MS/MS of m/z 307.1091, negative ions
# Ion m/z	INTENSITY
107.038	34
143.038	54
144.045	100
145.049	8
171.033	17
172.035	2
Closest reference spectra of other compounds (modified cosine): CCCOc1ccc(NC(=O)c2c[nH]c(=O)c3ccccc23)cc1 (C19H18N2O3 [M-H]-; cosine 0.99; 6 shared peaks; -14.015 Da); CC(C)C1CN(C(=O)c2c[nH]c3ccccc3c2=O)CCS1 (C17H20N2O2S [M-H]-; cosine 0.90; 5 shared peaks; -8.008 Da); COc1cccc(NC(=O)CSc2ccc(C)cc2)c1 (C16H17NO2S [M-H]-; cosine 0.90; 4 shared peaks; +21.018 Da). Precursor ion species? [M-H]-. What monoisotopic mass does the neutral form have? 308.1161. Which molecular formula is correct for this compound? C18H16N2O3. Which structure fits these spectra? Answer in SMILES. CCOc1ccc(NC(=O)c2c[nH]c(=O)c3ccccc23)cc1. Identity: N-(4-ethoxyphenyl)-1-oxo-1,2-dihydroisoquinoline-4-carboxamide. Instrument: Bruker timsTOF Pro 2. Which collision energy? 40 eV. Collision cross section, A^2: 181.0.
